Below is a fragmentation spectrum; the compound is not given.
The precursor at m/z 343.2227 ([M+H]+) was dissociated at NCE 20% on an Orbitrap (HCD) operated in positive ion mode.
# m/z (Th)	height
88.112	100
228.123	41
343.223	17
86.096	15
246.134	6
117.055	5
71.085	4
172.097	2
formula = C17H30N2O5
class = Oxirane carboxylic acids and derivatives
groups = ester, amide, epoxide
name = Aloxistatin
smiles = CCOC(=O)C1OC1C(=O)NC(CC(C)C)C(=O)NCCC(C)C
